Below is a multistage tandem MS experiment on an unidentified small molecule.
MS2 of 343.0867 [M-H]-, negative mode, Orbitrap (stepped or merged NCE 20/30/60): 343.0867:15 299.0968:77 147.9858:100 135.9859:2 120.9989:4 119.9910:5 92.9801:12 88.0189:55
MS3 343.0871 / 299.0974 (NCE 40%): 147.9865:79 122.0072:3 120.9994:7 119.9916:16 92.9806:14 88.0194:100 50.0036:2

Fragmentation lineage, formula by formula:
C16H15N4O3S-, minus CO2 gives C15H15N4OS-
Q: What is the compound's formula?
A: C16H16N4O3S
Q: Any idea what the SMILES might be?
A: Cn1nccc1CN(C(=O)c1cc2scc(C(=O)O)c2[nH]1)C1CC1
